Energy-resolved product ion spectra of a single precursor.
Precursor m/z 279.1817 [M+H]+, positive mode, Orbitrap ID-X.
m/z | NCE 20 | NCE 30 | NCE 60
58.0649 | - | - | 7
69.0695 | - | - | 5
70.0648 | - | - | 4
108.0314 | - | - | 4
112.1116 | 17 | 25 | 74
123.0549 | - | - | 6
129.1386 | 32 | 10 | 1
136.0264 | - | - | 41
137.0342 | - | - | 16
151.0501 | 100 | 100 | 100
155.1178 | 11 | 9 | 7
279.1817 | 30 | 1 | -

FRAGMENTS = 155.1178 C8H15N2O+, 151.0501 C7H7N2O2+, 137.0342 C6H5N2O2+, 136.0264 C6H4N2O2+, 129.1386 C7H17N2+, 112.1116 C7H14N+
FORMULA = C14H22N4O2
SMILES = COc1ccc(NC(=O)NCC2CCN(C)CC2)cn1
